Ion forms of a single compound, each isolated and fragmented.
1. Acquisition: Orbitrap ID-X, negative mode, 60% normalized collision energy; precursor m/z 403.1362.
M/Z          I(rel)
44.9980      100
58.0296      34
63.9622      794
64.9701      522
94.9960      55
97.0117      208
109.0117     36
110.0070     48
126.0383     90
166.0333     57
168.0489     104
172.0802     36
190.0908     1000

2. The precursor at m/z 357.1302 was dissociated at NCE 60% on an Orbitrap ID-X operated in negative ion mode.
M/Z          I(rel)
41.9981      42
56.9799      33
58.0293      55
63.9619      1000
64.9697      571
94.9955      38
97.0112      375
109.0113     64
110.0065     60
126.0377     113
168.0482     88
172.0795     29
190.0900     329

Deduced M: 358.1380 from 403.1362 as [M+HCOO]-, 358.1375 from 357.1302 as [M-H]-.
Best-fit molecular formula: C16H26N2O3S2
Assign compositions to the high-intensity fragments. from the [M+HCOO]- precursor, 190.0908 C8H16NO2S-; 168.0489 C8H10NOS-; 97.0117 C5H5S-; 64.9701 HO2S-; 63.9622 O2S-
Write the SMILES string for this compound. CC(=O)NCCc1ccc(S(=O)(=O)NC2CCCCCCC2)s1
